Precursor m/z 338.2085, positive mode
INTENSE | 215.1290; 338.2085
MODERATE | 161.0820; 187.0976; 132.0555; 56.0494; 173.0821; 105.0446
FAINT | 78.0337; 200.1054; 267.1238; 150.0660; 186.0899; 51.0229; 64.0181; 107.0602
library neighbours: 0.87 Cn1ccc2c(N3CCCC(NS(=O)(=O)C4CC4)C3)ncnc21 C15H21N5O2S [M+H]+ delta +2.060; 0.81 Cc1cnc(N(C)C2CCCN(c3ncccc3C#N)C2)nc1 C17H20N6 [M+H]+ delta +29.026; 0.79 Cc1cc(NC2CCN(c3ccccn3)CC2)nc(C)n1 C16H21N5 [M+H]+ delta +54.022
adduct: [M+H]+
neutral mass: 337.2015
candidate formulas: C14H28FN3O5 (-0.2 ppm), C10H24F5N7 (-0.3 ppm), C18H23N7 (-0.8 ppm), C16H32ClNO4 (-2.3 ppm); 13 CHNOPSFCl formulas within 5 ppm
formula: C18H23N7
fragments: 215.1290 C12H15N4+; 187.0976 C10H11N4+; 173.0821 C9H9N4+; 161.0820 C8H9N4+; 132.0555 C7H6N3+; 105.0446 C6H5N2+; 78.0337 C5H4N+; 56.0494 C3H6N+
smiles: Cc1cnc(N(C)C2CCCN(c3ncnc4c3ccn4C)C2)nc1
instrument: Orbitrap ID-X, MSn scans merged into one pseudo-MS2
collision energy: stepped or merged NCE 20/40/45/60
